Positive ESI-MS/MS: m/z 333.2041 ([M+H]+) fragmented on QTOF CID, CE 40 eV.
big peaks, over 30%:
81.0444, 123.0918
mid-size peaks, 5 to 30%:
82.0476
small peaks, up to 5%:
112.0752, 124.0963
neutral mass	332.1961
formula	C16H24N6O2
fragments	123.0918 C7H11N2+; 112.0752 C6H10NO+; 81.0444 C4H5N2+
rdbe	8
smiles	c1(C)noc(C2(NC(C)=O)CCN(Cc3cnn(C(C)C)c3)C2)n1
